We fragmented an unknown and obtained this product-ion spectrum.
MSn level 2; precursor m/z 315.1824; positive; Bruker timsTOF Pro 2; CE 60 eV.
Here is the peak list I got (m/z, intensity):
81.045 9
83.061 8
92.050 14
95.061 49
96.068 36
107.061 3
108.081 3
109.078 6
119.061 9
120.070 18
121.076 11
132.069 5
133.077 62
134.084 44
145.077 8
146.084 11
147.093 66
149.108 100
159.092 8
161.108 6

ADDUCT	[M+H]+
FORMULA	C17H22N4O2
RDBE	9
SMILES	Cc1cccc(C(=O)NC(c2nccn2C)C2CCOCC2)n1
